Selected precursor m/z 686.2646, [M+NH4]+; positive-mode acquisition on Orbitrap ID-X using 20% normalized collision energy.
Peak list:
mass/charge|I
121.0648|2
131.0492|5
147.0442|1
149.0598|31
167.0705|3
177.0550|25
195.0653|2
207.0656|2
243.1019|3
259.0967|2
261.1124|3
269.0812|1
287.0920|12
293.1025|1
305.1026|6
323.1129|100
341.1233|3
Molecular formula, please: C31H40O16
Record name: Scropheanoside I
Molecular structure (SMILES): COc1ccc(C=CC(=O)OC2C(C)OC(OC3C=C(CO)C4C(OC5OC(CO)C(O)C(O)C5O)OC=CC34)C(O)C2O)cc1O
